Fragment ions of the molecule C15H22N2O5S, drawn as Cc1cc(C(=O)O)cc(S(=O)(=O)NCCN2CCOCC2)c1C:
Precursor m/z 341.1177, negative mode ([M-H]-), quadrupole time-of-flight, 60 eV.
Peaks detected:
strong (above 30% of base peak): 63.9631	64.9707
medium (5-30%): 88.9947	193.0652
weak (below 5%): 175.0543	193.0705
CCS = 180.4
